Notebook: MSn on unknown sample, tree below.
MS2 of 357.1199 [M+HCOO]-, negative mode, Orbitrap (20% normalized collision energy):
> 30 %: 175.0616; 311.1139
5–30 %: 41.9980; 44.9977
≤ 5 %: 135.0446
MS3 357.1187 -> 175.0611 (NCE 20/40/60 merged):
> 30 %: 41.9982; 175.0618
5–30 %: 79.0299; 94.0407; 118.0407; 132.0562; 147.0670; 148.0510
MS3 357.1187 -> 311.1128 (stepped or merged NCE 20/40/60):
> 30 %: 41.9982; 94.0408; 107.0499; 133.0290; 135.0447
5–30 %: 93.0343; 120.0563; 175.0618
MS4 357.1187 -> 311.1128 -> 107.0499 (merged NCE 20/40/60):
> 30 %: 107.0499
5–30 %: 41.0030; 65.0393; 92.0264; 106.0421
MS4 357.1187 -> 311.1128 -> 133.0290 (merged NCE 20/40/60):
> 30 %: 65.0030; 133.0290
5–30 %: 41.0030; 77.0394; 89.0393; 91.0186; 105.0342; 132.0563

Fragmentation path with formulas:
C17H17N4O5- -(CH2O2)-> C16H15N4O3- -(C9H8N4O2)-> C7H7O-
C17H17N4O5- -(CH2O2)-> C16H15N4O3- -(C8H10N4O)-> C8H5O2-
Formula: C16H16N4O3
Name: 2-(2H-1,3-benzodioxol-5-yl)-1-{3-[(pyrimidin-4-yl)amino]azetidin-1-yl}ethan-1-one
Smiles: O=C(Cc1ccc2c(c1)OCO2)N1CC(Nc2ccncn2)C1
